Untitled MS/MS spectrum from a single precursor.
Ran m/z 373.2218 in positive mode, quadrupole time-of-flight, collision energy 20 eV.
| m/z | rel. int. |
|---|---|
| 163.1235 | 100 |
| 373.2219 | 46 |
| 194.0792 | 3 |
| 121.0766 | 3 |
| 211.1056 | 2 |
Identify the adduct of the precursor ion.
[M+H]+
Chemical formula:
C18H27F3N4O
What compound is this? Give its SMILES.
C1CN(CC(F)(F)F)CCC1C(=O)NC1CCCc2cn(C(C)C)nc21
